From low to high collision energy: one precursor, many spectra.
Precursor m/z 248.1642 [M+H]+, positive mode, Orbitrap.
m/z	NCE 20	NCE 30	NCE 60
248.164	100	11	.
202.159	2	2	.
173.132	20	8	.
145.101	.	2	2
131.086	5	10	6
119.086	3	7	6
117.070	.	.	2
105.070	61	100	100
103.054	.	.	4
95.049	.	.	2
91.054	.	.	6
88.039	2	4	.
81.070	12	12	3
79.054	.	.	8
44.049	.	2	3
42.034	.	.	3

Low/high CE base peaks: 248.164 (C15H22NO2+) / 105.070 (C8H9+).
Question: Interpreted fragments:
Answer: 173.132 C13H17+; 105.070 C8H9+; 81.070 C6H9+
Question: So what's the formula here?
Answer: C15H21NO2
Question: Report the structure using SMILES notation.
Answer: Cc1ccc(C2C(C)CCCN2CC(=O)O)cc1
